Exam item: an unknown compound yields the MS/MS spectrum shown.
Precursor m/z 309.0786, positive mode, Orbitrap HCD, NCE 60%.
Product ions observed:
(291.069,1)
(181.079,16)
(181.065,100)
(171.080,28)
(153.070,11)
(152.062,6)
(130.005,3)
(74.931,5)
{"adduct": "[M+H]+", "formula": "C18H13ClN2O", "groups": "amide; benzene ring; pyridine; aryl chloride", "name": "N-(5-chloro-2-pyridinyl)-1,2-dihydro-5-acenaphthylenecarboxamide", "smiles": "O=C(Nc1ccc(Cl)cn1)c1ccc2c3c(cccc13)CC2"}
